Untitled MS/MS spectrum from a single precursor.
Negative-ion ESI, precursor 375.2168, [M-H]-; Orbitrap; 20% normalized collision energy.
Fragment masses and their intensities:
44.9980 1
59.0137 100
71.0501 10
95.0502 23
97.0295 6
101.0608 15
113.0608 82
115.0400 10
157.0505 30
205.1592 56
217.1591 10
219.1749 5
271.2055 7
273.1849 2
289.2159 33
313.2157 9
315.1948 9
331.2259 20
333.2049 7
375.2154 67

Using [M-H]-, the arithmetic 375.2168 + 1.0073 gives 376.2241 Da for M.
19 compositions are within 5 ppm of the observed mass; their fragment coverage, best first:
C16H33N4O4P +0.4 ppm, 100%
C15H29FN6O4 +1.7 ppm, 100%
C22H32O5 -2.4 ppm, 100%
C15H32N6O3S -4.2 ppm, 97%
Tie-break: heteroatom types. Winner C22H32O5 (-2.4 ppm, RDBE 7); runner-up C16H33N4O4P needs more element kinds.
Fragment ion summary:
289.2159 C19H29O2-, loss of C3H2O3
205.1592 C14H21O-, loss of C8H10O4
157.0505 C7H9O4-, loss of C15H22O
113.0608 C6H9O2-, loss of C16H22O3
59.0137 C2H3O2-, loss of C20H28O3; acetate or sugar cross-ring ion
Bond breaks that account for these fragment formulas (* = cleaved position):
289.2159 *C=C(CCC1C(C)=CC(=O)C2C(C)(C)CCCC12C)CO*
205.1592 *C1C(C)=CC(=O)C2C(C)(C)CCCC12C
157.0505 *CC(=CC(=O)O)COC(C)=O
59.0137 *OC(C)=O
Matched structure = 16-Acetoxy-6-oxo-7,13-labdadien-15-oic acid, C22H32O5, C1(=O)C=C(C)C(CCC(=CC(=O)O)COC(C)=O)C2(C)CCCC(C)(C)C12
Class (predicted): Diterpenoids
